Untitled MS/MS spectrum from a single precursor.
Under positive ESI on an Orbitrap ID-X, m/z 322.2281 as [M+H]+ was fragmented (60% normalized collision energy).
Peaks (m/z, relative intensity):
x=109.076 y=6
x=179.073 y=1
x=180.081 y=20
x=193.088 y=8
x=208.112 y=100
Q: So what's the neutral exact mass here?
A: 321.2205
Q: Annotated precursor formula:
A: C21H28N3+
Q: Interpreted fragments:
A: 208.112 C15H14N+, 193.088 C14H11N+, 180.081 C13H10N+
Q: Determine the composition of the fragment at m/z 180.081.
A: C13H10N+
Q: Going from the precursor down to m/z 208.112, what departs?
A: C6H14N2
Q: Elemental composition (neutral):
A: C21H27N3
Q: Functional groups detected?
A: secondary amine; benzene ring; indole; piperidine
Q: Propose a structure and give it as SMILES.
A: CCn1c2ccccc2c2cc(CNCC3CCNCC3)ccc21
